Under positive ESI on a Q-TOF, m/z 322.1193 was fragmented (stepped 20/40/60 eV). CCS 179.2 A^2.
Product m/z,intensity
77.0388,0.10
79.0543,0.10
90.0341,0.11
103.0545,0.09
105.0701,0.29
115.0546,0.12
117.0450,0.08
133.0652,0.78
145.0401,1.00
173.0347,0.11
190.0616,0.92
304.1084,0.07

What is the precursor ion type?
[M+H]+
Monoisotopic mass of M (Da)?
321.1113
Give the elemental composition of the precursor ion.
C18H16N3O3+
Assign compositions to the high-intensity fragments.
190.0616 C9H8N3O2+, 145.0401 C8H5N2O+, 133.0652 C9H9O+, 115.0546 C9H7+, 105.0701 C8H9+
Formula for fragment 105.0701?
C8H9+
Precursor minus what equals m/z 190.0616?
C9H8O
List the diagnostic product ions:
77.0388 = phenyl
Neutral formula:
C18H15N3O3
Double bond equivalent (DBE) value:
13
Present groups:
amide; alcohol; benzene ring; pyrimidine
Structure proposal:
c1cccc2c(=O)[nH]c(C(=O)NC3c4ccccc4CC3O)nc12
